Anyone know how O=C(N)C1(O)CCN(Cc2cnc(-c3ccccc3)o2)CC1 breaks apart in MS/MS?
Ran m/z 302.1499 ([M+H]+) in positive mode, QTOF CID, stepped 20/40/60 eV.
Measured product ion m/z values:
**>30%** 104.050 / 130.066 [C9H8N+] / 158.061 [C10H8NO+]
**<5%** 77.039 [C6H5+] / 302.150 [C16H20N3O3+]
